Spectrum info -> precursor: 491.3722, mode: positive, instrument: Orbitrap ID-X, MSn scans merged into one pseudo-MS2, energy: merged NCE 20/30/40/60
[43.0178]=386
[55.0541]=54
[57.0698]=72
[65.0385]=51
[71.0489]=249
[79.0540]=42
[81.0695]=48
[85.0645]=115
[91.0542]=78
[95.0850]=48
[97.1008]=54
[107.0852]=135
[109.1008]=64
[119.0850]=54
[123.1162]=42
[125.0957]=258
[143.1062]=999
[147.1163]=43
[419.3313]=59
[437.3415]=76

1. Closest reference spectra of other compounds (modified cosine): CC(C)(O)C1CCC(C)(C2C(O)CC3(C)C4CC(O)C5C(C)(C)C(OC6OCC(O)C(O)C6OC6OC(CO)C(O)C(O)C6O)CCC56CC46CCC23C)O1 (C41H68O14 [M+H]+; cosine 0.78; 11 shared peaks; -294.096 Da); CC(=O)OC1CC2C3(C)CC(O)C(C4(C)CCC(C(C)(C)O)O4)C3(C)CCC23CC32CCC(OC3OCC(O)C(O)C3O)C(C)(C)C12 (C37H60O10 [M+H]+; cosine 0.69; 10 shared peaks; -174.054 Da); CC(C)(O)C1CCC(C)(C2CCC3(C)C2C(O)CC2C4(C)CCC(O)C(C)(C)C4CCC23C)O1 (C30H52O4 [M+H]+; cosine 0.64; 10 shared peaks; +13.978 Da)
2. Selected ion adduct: [M+H]+
3. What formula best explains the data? C30H50O5
4. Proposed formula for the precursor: C30H51O5+
5. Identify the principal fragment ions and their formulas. 143.1062 C8H15O2+; 125.0957 C8H13O+; 43.0178 C2H3O+
6. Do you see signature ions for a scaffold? 57.0698 = butyl cation
7. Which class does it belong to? Lipids and lipid-like molecules > Prenol lipids > Terpene glycosides
8. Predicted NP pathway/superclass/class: Terpenoids / Triterpenoids
9. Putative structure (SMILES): CC(C)(O)C1CCC(C)(C2C(O)CC3(C)C4CC(O)C5C(C)(C)C(O)CCC56CC46CCC23C)O1
10. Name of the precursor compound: Cycloastragenol
